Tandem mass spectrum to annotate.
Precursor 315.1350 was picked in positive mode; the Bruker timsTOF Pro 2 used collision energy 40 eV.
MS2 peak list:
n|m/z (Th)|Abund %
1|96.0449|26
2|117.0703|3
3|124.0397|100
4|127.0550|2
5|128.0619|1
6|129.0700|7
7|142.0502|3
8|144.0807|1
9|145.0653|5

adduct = [M+H]+
formula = C17H18N2O4
groups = carboxylic acid, amide, benzene ring, pyrrolidine
smiles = CCc1nc(C(=O)N2CC(C(=O)O)C(c3ccccc3)C2)co1
